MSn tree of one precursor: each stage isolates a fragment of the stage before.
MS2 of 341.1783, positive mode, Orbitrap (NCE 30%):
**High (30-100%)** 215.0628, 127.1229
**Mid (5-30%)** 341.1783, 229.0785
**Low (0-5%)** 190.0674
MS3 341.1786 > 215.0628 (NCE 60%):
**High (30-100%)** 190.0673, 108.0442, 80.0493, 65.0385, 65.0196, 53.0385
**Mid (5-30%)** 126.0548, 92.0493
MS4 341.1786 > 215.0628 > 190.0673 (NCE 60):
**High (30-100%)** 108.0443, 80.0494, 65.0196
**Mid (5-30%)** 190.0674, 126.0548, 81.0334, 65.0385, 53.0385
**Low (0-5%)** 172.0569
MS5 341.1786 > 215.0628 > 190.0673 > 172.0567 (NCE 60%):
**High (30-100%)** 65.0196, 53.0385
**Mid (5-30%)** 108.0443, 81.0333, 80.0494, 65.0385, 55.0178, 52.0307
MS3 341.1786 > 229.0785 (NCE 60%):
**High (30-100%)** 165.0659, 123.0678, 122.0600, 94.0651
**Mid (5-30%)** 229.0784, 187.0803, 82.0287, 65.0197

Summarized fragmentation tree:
C16H23F2N4O2+ -(C7H14N2)-> C9H9F2N2O2+
C16H23F2N4O2+ -(C6H12N2)-> C10H11F2N2O2+
In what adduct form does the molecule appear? [M+H]+. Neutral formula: C16H22F2N4O2. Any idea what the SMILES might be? CN1CC2CN(C(=O)NCc3cc(OCC(F)F)ccn3)CC2C1.
